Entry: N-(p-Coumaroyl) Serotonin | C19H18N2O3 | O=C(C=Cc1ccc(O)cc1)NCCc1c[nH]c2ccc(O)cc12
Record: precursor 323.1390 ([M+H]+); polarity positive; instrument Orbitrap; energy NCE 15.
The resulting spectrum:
147.0440   100; 160.0757   7; 177.1024   5; 306.1130   2; 323.1390   12
